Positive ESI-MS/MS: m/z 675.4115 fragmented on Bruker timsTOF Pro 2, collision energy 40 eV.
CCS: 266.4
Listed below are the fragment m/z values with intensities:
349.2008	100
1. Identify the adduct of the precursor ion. [2M+Na]+
2. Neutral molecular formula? C19H26N4O
3. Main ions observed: 349.2008 C19H26N4NaO+
